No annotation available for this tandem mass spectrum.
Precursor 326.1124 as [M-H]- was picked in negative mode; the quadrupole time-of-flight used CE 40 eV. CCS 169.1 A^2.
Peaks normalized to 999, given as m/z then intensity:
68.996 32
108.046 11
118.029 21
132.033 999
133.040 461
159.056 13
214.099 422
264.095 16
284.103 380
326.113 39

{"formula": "C15H16F3N3O2", "groups": "amide, aniline nitrogen, benzene ring, piperidine, trifluoromethyl", "smiles": "CC(=O)N1CC(Nc2nc3ccccc3o2)CCC1C(F)(F)F"}
